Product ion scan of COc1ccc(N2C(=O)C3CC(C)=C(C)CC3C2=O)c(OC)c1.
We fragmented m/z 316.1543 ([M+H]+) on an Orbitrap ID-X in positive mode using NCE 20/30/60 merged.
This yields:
moz = { 67.0539, 79.0539, 81.0695, 91.0539, 92.0491, 93.0570, 105.0696, 107.0852, 109.0519, 109.0645, 109.1009, 122.0597, 124.0754, 135.0801, 139.0625, 152.0703, 154.0859, 180.0653, 288.1593, 316.1540 };
height = { 182, 76, 52, 127, 130, 145, 66, 382, 79, 47, 742, 59, 322, 86, 83, 399, 421, 84, 189, 999 };
label = ["C5H7+", "C6H7+", "C6H9+", "C7H7+", "C6H6N+", "C6H7N+", "C8H9+", "C8H11+", "C6H7NO+", "C7H9O+", "C8H13+", "C7H8NO+", "C7H10NO+", "C9H11O+", "C7H9NO2+", "C8H10NO2+", "C8H12NO2+", "C9H10NO3+", "C17H22NO3+", "C18H22NO4+"]
